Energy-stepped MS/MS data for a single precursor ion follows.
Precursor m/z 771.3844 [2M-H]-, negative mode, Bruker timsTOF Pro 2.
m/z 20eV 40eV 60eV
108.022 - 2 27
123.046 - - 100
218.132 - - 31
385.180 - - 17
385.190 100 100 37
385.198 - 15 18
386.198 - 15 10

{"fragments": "123.046 C7H7O2-; 108.022 C4H2N3O-", "formula": "C20H26N4O4", "smiles": "CC(C)NC(=O)c1cnn2c1CC(CNC(=O)COc1ccc(O)cc1)CC2"}
